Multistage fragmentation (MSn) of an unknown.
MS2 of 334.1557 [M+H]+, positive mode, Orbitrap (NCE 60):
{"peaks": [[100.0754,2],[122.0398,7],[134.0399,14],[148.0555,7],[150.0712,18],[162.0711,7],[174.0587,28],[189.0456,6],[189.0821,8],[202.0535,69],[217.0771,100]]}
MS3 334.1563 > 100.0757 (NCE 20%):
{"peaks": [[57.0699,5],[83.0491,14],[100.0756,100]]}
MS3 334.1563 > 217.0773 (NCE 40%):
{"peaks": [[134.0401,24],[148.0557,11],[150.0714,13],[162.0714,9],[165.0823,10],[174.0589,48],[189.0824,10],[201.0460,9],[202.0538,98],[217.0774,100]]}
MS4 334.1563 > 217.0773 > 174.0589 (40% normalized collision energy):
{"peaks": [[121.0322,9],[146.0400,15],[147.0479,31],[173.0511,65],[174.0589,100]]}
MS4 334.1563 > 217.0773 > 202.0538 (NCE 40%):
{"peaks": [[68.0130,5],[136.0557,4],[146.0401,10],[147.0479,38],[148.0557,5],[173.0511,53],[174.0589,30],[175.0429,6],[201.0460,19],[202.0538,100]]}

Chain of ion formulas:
C17H21FN3O3+ -(C12H11FN2O2)-> C5H10NO+
C17H21FN3O3+ -(C5H11NO2)-> C12H10FN2O+ -(C2H3O)-> C10H7FN2+
C17H21FN3O3+ -(C5H11NO2)-> C12H10FN2O+ -(CH3)-> C11H7FN2O+
- Empirical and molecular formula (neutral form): C17H20FN3O3
- Compound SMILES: CCc1c(C(=O)NCC(C)CC(=O)O)cnn1-c1ccc(F)cc1
